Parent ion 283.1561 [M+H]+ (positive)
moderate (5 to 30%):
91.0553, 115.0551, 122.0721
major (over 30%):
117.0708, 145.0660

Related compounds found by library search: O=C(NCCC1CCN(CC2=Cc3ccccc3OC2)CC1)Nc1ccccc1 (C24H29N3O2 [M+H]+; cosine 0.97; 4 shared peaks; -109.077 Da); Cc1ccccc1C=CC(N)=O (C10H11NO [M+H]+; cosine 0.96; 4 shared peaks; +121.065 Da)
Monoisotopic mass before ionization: 282.1481
Best-fit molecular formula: C16H18N4O
Product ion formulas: 145.0660 C10H9O+; 117.0708 C9H9+; 115.0551 C9H7+
Structure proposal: CC(NC(=O)c1ccc2c(c1)CCC2)c1nccc(N)n1
MS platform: Bruker timsTOF Pro 2
Which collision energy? 40 eV
Collision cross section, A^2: 173.8
